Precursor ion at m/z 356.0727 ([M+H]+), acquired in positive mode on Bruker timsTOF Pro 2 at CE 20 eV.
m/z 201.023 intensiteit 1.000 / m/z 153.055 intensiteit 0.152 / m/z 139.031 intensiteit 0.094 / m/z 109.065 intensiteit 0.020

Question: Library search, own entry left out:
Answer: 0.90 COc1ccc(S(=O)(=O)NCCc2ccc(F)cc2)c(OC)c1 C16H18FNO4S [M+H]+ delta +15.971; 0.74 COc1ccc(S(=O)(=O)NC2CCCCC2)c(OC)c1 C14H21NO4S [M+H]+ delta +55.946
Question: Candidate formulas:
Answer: C16H18ClNO4S (+2.6 ppm), C20H7F2N5 (-4.3 ppm), C12H22NO5PS2 (-6.4 ppm), C8H17Cl2F2N5O4 (+8.0 ppm); 116 CHNOPSFCl formulas within 10 ppm
Question: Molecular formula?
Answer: C16H18ClNO4S
Question: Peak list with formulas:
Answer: 201.023 C8H9O4S+; 139.031 C8H8Cl+
Question: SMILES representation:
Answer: c1cc(S(=O)(=O)NCCc2ccc(Cl)cc2)c(OC)cc1OC
